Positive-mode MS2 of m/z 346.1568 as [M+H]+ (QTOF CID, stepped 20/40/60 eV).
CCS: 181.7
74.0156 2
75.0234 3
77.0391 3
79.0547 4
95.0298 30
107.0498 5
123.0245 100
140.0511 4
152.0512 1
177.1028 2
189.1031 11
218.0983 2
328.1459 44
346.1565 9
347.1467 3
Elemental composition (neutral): C18H20FN3O3. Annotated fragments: 328.1459 C18H19FN3O2+, 123.0245 C7H4FO+, 95.0298 C6H4F+. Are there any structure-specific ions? 77.0391 = phenyl. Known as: N-{[(1R,2R,4S)-4-(3-cyclopropyl-1,2,4-oxadiazol-5-yl)-2-hydroxycyclopentyl]methyl}-4-fluorobenzamide. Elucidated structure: O=C(NCC1CC(c2nc(C3CC3)no2)CC1O)c1ccc(F)cc1.
